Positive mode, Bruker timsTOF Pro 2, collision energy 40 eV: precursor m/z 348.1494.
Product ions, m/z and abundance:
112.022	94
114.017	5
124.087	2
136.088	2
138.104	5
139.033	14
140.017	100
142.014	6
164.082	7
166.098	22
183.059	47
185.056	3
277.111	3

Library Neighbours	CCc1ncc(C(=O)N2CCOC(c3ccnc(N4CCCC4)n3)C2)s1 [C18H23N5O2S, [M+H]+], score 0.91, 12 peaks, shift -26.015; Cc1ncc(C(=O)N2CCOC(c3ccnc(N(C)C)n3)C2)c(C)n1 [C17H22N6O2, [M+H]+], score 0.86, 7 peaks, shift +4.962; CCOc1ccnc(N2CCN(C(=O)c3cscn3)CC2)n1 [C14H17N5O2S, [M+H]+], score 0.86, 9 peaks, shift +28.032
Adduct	[M+H]+
Formula	C16H21N5O2S
Precursor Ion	C16H22N5O2S+
Fragments	183.059 C8H11N2OS+, 166.098 C8H12N3O+, 140.017 C6H6NOS+, 139.033 C6H7N2S+, 112.022 C5H6NS+
Smiles	CCc1ncc(C(=O)N2CCOC(c3ccnc(N(C)C)n3)C2)s1
